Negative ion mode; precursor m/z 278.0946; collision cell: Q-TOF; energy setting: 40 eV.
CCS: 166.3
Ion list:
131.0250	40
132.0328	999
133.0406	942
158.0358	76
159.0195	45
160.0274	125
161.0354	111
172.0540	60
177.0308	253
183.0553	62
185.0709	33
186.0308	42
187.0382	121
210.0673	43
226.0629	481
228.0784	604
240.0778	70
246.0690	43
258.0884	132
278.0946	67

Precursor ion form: [M-H]-
What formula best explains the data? C13H14FN3O3
Structure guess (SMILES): O=C(c1ccc2[nH]c(=O)[nH]c2c1)N1CC(F)CC1CO
